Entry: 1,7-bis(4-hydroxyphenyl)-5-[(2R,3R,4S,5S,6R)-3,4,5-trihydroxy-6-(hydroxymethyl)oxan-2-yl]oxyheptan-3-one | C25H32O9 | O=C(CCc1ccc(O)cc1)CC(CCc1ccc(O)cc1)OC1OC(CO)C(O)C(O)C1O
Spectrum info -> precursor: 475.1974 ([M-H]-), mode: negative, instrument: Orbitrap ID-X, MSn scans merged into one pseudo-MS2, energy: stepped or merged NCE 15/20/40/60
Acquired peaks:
mz <- c(41.0031, 59.0136, 71.0137, 83.0501, 89.0243, 101.0243, 113.0244, 119.0350, 179.0559, 189.0916, 295.1322)
intensity <- c(0.08, 0.15, 0.06, 1.00, 0.07, 0.03, 0.02, 0.03, 0.07, 0.86, 0.30)
